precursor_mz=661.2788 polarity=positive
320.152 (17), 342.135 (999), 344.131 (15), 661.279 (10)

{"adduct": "[2M+Na]+", "formula": "C15H18FN5O2", "rdbe": "9", "instrument": "Bruker timsTOF Pro 2", "collision_energy": "20/40/60 eV combined", "ccs": "251.8"}
